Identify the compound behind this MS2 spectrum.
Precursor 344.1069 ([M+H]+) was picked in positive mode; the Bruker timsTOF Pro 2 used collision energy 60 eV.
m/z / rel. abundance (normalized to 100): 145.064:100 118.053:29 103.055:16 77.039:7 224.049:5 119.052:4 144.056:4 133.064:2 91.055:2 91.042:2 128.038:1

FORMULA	C17H17N3O3S
SMILES	CS(=O)(=O)c1ccc2ncnc(NC(CO)c3ccccc3)c2c1
